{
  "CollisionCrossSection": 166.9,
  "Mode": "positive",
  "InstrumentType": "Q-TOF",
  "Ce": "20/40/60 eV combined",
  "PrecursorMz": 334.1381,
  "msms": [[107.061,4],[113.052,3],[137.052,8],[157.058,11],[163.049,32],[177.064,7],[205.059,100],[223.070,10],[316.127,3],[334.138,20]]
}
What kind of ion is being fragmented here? [M+H]+
Chemical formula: C14H18F3N3O3
Resolved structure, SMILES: CC(C(=O)O)N(C(=O)CC(c1nccn1C)C(F)(F)F)C1CC1
